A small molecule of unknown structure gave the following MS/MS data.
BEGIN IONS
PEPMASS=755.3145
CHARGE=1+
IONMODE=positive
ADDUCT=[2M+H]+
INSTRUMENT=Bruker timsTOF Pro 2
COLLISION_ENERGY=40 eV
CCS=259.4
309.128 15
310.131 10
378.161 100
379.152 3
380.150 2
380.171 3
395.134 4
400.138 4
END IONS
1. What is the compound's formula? C17H23N5O3S
2. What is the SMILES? O=C(NCCCn1cncn1)c1cccc(S(=O)(=O)N2CCCCC2)c1
